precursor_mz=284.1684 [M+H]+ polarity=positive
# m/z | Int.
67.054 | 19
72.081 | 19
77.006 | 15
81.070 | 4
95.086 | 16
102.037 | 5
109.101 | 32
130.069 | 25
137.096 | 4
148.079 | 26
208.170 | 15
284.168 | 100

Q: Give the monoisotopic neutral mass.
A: 283.1606
Q: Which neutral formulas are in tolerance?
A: C8H25N7S2 (-0.6 ppm), C15H25NO2S (+1.8 ppm), C15H22FNO3 (+9.7 ppm); 12 CHNOPSFCl formulas within 10 ppm
Q: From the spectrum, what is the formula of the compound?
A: C15H25NO2S
Q: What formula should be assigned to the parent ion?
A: C15H26NO2S+
Q: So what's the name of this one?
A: 4-(2-{bicyclo[2.2.1]heptan-2-yl}acetyl)-2,2-dimethyl-1lambda4-thiomorpholin-1-one
Q: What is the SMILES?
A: CC1(C)CN(C(=O)CC2CC3CCC2C3)CCS1=O
Q: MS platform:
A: Bruker timsTOF Pro 2
Q: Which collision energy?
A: 20/40/60 eV combined
Q: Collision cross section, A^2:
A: 168.9
